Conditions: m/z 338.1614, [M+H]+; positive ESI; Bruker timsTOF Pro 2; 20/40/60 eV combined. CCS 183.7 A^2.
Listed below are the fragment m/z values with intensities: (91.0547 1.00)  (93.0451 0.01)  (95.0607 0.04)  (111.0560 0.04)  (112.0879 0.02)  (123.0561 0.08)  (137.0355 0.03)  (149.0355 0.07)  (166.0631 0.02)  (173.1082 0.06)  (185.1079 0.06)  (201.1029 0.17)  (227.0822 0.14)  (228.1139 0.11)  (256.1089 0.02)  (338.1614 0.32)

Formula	C18H19N5O2
Smiles	Cn1nccc1CNC(=O)Nc1ccnc(OCc2ccccc2)c1
